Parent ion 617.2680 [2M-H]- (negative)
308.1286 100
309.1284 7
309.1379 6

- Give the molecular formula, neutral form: C19H19NO3
- Formula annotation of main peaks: 308.1286 C19H18NO3-
- Which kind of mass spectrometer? Bruker timsTOF Pro 2
- CE: 20 eV
- Collision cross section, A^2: 247.0
